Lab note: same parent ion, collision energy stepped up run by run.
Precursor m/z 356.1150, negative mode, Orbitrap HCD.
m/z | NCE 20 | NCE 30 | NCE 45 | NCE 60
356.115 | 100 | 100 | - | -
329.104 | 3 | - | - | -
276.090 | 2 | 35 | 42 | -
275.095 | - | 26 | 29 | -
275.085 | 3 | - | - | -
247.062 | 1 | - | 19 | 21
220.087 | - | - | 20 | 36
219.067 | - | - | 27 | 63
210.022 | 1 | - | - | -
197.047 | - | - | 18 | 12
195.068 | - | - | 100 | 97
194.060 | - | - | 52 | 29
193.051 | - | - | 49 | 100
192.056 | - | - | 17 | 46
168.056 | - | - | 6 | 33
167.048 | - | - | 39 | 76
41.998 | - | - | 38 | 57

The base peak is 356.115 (C20H14N5O2-) when the collision energy is low and 193.051 (C11H5N4-) when it is high.
Adduct: [M-H]-
Fragments: 247.062 C14H7N4O-; 219.067 C13H7N4-; 197.047 C10H5N4O-; 195.068 C11H7N4-; 194.060 C11H6N4-; 193.051 C11H5N4-; 192.056 C12H6N3-; 168.056 C10H6N3-
Formula: C20H15N5O2
Smiles: C#CCNC(=O)c1cc(-c2cccnc2)nc2c1cnn2Cc1ccco1
